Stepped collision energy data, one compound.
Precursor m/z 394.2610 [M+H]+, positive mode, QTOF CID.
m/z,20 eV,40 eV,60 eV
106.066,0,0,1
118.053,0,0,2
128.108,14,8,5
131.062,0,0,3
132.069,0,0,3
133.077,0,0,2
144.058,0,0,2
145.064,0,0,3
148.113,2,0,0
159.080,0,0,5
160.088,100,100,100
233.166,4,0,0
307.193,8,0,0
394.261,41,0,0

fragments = 160.088 C9H10N3+, 128.108 C7H14NO+
formula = C23H31N5O
name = benzyl({1,3-dimethyl-1H-pyrazolo[3,4-b]pyridin-5-yl}methyl)[1-(morpholin-4-yl)propan-2-yl]amine
smiles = Cc1nn(C)c2ncc(CN(Cc3ccccc3)C(C)CN3CCOCC3)cc12
